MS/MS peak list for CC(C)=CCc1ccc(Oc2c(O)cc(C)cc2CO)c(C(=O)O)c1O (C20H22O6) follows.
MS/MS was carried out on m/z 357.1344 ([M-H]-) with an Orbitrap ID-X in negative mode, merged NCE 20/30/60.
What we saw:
357.132/37
313.143/100
295.132/56
177.092/16
153.056/34
152.048/25
151.040/29
150.032/5
135.045/16
123.045/18
122.037/16
121.029/18
